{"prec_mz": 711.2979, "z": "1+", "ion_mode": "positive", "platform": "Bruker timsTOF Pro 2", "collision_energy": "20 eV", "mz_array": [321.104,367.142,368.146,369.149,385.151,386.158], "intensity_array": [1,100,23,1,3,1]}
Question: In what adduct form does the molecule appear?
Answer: [2M+Na]+
Question: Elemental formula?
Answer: C19H21FN2O3
Question: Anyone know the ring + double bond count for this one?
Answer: 10
